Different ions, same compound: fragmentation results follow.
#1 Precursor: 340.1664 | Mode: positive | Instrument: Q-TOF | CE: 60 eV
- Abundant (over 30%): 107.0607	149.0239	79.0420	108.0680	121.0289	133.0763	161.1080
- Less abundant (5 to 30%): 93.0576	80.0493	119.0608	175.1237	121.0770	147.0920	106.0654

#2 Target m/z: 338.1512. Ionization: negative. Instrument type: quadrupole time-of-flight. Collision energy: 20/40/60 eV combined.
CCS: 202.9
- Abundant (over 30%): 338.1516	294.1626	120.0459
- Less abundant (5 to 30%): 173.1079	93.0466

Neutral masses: 339.1591 from 340.1664 as [M+H]+, 339.1585 from 338.1512 as [M-H]-.
Formula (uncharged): C19H21N3O3. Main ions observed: from the [M+H]+ precursor, 149.0239 C8H5O3+; 121.0289 C7H5O2+; 108.0680 C6H8N2+; 107.0607 C6H7N2+; 79.0420 C5H5N+. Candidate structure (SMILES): O=C(O)c1ccc(C(=O)NCC2CCN(c3ccncc3)CC2)cc1.
